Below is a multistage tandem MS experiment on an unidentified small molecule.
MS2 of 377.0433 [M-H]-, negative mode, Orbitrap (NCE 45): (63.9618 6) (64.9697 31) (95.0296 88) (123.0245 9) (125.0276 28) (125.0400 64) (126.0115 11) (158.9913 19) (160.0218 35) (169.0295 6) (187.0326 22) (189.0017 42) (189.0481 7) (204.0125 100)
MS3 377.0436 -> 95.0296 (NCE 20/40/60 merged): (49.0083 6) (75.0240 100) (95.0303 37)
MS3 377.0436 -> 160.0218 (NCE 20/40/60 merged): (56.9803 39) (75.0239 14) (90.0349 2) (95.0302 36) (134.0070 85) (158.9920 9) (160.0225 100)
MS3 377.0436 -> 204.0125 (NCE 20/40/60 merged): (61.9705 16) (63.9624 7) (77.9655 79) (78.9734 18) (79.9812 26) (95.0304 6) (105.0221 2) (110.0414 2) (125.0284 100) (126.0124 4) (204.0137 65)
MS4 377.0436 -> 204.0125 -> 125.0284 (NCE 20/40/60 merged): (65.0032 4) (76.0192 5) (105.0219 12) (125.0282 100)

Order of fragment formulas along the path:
C17H14FN2O3S2- -(C11H10N2O3S2)-> C6H4F-
C17H14FN2O3S2- -(C8H8FNO3S)-> C9H6NS-
{"formula": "C17H15FN2O3S2", "smiles": "COc1ccc(F)cc1S(=O)(=O)NCc1cccnc1-c1ccsc1"}
